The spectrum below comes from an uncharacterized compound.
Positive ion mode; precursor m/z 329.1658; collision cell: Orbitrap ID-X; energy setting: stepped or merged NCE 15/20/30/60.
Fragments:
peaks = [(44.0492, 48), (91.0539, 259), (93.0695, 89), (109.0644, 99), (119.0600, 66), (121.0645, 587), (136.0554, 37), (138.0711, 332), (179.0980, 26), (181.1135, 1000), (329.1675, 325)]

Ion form [M+H]+; neutral M computed as 329.1658 - 1.0073 = 328.1585.
22 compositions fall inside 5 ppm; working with C19H21FN2O2 (-0.6 ppm; RDBE 10).
Interpreting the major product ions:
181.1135 C10H14FN2+, loss of C9H8O2
138.0711 C8H9FN+, loss of C11H13NO2
121.0645 C8H9O+, loss of C11H13FN2O
109.0644 C7H9O+, loss of C12H13FN2O
93.0695 C7H9+, loss of C12H13FN2O2
91.0539 C7H7+, loss of C12H15FN2O2; benzyl/tropylium
44.0492 C2H6N+, loss of C17H16FNO2
Rough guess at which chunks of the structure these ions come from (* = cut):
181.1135 *N1CCN(c2ccc(F)cc2)CC1
121.0645 *Cc1ccccc1OC
109.0644 *c1ccccc1OC
93.0695 *Cc1ccccc1*
Correct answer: COc1ccccc1CC(=O)N1CCN(c2ccc(F)cc2)CC1 with formula C19H21FN2O2
